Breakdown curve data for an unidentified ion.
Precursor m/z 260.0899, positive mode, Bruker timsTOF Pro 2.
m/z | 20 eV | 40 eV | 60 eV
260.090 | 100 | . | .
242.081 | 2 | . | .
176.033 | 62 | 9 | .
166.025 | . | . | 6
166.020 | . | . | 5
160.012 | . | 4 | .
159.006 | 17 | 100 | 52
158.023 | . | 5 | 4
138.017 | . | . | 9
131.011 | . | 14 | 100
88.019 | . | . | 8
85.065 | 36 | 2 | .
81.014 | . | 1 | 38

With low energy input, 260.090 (C12H13F3NO2+) is the prominent product ion; with high energy input, 131.011 (C6H2F3+) is.
ADDUCT	[M+H-CH3OH]+
FORMULA	C13H16F3NO3
SMILES	COCC(C)(CCO)NC(=O)c1cc(F)c(F)cc1F
NAME	2,4,5-trifluoro-N-(4-hydroxy-1-methoxy-2-methylbutan-2-yl)benzamide
